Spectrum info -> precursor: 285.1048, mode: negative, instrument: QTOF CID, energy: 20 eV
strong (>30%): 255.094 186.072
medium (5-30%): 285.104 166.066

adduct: [M-H]-
neutral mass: 286.1118
candidate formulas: C8H17ClF2N6O (+0.1 ppm), C16H15FN2O2 (+1.1 ppm), C18H19ClO (-1.3 ppm); 32 CHNOPSFCl formulas within 10 ppm
formula: C16H15FN2O2
precursor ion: C16H14FN2O2-
groups: amide, benzene ring, pyridine, aryl fluoride
smiles: O=C(NC1COC1)c1cc(C2CC2)nc2ccc(F)cc12
name: 2-cyclopropyl-6-fluoro-N-(oxetan-3-yl)quinoline-4-carboxamide
